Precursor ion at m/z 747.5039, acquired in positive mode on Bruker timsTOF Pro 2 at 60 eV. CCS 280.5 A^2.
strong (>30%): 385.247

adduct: [2M+Na]+
neutral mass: 362.2569
formula: C21H34N2O3
fragments: 385.247 C21H34N2NaO3+
